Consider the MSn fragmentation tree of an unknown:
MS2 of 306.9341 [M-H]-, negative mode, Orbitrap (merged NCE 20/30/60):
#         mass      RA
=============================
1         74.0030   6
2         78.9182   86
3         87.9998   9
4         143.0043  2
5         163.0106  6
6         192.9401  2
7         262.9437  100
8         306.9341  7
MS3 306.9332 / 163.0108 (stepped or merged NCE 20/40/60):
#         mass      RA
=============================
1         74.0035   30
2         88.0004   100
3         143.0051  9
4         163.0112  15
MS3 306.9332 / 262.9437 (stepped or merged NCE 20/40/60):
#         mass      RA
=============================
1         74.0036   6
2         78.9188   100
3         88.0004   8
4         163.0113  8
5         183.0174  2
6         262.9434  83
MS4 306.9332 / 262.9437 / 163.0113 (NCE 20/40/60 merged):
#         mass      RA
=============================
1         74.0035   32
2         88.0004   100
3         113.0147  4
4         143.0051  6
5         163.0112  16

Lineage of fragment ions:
C9H3BrF3N2O2-, minus CH2BrFO2 gives C8HF2N2-
C9H3BrF3N2O2-, minus CO2 gives C8H3BrF3N2-, minus BrFH2 gives C8HF2N2-
{"formula": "C9H4BrF3N2O2", "smiles": "O=C(O)c1cn2cc(Br)cc(C(F)(F)F)c2n1"}
